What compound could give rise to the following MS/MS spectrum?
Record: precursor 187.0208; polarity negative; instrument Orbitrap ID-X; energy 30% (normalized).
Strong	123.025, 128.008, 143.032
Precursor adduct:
[M-H]-
Formula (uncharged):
C8H6F2O3
Best-matching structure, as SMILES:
COc1ccc(F)c(C(=O)O)c1F
Identified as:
2,6-Difluoro-3-methoxybenzoic acid
